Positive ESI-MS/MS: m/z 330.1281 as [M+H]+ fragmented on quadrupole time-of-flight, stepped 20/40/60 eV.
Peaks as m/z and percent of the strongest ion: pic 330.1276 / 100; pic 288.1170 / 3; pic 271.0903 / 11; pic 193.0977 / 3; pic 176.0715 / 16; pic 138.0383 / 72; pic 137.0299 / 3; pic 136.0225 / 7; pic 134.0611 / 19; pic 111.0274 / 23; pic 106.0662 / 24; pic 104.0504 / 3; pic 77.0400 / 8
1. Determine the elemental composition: C17H19N3O2S
2. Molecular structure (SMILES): CC(=O)NCc1ccc(C(=O)NC2CCc3ncsc3C2)cc1
